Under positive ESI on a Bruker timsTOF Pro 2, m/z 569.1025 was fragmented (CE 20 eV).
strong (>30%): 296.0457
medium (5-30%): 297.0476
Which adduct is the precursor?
[2M+Na]+
Molecular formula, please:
C12H13ClFNO3
Elemental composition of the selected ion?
C24H26Cl2F2N2NaO6+
